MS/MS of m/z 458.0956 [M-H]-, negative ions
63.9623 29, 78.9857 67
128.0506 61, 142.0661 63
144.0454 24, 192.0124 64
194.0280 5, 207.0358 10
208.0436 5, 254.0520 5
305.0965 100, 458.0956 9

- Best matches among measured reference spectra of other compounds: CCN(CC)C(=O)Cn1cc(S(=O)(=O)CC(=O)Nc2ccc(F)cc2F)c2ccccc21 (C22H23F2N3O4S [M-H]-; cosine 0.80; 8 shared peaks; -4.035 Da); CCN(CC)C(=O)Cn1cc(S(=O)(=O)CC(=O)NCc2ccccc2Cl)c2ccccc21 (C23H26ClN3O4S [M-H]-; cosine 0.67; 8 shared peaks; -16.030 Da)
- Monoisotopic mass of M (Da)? 459.1020
- Formula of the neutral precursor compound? C22H22ClN3O4S
- Assigned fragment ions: 305.0965 C15H17N2O3S-, 192.0124 C9H6NO2S-, 142.0661 C10H8N-, 128.0506 C9H6N-, 78.9857 CH3O2S-
- Functional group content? amide; sulfone; benzene ring; indole; pyrrolidine; aryl chloride
- Enter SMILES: O=C(CS(=O)(=O)c1cn(CC(=O)N2CCCC2)c2ccccc12)Nc1cccc(Cl)c1
- Instrument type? Orbitrap ID-X, MSn scans merged into one pseudo-MS2
- Energy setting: NCE 20/30/40/60 merged
